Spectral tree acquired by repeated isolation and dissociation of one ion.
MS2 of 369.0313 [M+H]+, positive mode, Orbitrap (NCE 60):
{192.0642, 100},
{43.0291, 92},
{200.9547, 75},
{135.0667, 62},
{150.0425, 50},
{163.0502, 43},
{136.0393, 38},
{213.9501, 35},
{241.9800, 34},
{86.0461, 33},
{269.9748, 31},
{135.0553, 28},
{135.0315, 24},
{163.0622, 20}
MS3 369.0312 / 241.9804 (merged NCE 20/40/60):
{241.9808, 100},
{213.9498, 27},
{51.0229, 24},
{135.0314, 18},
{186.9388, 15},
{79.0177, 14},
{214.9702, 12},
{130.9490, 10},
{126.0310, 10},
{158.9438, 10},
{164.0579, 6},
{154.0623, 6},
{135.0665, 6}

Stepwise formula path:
C12H14BrN6O3+, minus C3H5N5O gives C9H9BrNO2+
1. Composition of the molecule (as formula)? C12H13BrN6O3
2. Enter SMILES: Nc1nnnn1N=Cc1cc(OCC)c(OC(C)=O)cc1Br
